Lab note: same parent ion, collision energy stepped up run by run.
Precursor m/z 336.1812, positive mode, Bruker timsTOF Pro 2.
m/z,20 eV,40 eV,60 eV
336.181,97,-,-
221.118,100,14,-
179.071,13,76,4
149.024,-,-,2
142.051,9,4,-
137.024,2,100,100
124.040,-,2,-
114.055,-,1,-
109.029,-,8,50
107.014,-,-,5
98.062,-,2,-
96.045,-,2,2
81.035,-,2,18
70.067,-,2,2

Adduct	[M+H]+
Fragments	221.118 C13H17O3+; 179.071 C10H11O3+; 109.029 C6H5O2+; 81.035 C5H5O+
Formula	C18H25NO5
Smiles	CCCOc1ccc(C(=O)N2CCC(C(=O)O)C2)cc1OCCC
